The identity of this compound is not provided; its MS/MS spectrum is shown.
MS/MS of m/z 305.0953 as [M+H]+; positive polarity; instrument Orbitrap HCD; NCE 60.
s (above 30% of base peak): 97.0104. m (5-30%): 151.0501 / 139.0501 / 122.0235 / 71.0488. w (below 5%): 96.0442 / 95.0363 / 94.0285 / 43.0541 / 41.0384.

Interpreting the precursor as [M+H]+ gives M = 305.0953 - 1.0073, i.e. 304.0880 Da.
Of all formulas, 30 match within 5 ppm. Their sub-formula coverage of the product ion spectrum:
C15H16N2O3S -0.5 ppm, 100%
C10H17ClN6OS +2.4 ppm, 100%
C9H17N6O2PS +2.9 ppm, 100%
C12H17FN2O4S -4.2 ppm, 100%
C8H13FN8O2S +4.6 ppm, 100%
Equal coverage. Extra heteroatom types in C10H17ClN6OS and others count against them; C15H16N2O3S stands (-0.5 ppm, RDBE 9).
Top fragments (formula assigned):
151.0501 C7H7N2O2+, loss of C8H10OS
139.0501 C6H7N2O2+, loss of C9H10OS
122.0235 C6H4NO2+, loss of C9H13NOS
97.0104 C5H5S+, loss of C10H12N2O3
96.0442 C5H6NO+, loss of C10H11NO2S
94.0285 C5H4NO+, loss of C10H13NO2S
71.0488 C4H7O+, loss of C11H10N2O2S
43.0541 C3H7+, loss of C12H10N2O3S
41.0384 C3H5+, loss of C12H12N2O3S
The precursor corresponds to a C15H16N2O3S species with structure C(NC(=O)c1ccnc(OC2CCOC2)c1)c1cccs1.
